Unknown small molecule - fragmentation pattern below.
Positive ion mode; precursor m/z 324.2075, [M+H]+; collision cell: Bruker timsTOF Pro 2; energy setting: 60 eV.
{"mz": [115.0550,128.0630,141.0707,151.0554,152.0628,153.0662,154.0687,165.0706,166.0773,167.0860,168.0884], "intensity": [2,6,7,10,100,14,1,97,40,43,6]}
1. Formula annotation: C20H25N3O
2. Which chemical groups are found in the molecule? amide, tertiary amine, benzene ring, piperazine
3. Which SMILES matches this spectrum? CC(C(N)=O)N1CCN(C(c2ccccc2)c2ccccc2)CC1
